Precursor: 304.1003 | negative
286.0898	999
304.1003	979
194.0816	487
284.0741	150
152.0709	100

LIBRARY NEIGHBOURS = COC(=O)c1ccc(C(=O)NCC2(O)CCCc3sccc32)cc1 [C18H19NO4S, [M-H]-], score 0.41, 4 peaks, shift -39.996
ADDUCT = [M-H]-
CANDIDATE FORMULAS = C11H20ClN5OS (-0.4 ppm), C16H19NO3S (-3.2 ppm), C7H21FN5O3PS (-3.6 ppm), C13H21Cl2N3O (+4.6 ppm); 20 CHNOPSFCl formulas within 5 ppm
FORMULA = C16H19NO3S
PRECURSOR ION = C16H18NO3S-
NEUTRAL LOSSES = H2O (water) to 286.0898
SMILES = c1(C)cc(C(=O)NCC2(O)CCCc3sccc32)c(C)o1
INSTRUMENT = Orbitrap ID-X
COLLISION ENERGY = NCE 20
